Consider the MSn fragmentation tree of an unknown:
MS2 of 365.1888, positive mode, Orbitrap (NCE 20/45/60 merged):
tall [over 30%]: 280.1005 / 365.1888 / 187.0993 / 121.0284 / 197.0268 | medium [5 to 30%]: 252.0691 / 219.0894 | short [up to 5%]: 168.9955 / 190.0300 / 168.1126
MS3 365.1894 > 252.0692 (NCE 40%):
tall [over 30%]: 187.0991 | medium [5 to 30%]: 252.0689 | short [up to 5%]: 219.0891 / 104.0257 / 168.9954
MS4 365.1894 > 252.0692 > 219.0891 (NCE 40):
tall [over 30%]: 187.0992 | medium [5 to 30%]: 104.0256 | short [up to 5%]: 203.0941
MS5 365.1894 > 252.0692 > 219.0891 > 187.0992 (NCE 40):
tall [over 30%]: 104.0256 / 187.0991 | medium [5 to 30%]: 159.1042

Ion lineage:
C19H29N2O3S+ -(C7H15N)-> C12H14NO3S+ -(HS)-> C12H13NO3+ -(O2)-> C12H13NO+
{"adduct": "[M+H]+", "formula": "C19H28N2O3S", "smiles": "CCS(=O)(=O)c1ccc(C(=O)N2CCCC2CN2CCCCC2)cc1"}
